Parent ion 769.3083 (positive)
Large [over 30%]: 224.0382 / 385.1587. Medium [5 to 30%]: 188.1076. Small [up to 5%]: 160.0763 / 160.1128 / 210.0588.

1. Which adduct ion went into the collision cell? [2M+H]+
2. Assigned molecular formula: C21H24N2O3S
3. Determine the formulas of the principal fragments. 224.0382 C10H10NO3S+; 188.1076 C12H14NO+
4. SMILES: CCc1cccc2c1N(C(=O)c1ccc(N3CCCS3(=O)=O)cc1)CCC2
5. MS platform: Bruker timsTOF Pro 2
6. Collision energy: 60 eV
7. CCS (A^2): 268.5
